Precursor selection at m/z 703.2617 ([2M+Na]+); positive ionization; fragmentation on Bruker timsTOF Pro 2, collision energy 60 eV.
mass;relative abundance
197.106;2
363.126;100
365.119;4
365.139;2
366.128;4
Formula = C18H20N4OS
Smiles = Cc1nnc(C(C)SCc2nn(-c3ccccc3)c3c2CCC3)o1
Name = 2-methyl-5-{1-[({1-phenyl-1H,4H,5H,6H-cyclopenta[c]pyrazol-3-yl}methyl)sulfanyl]ethyl}-1,3,4-oxadiazole
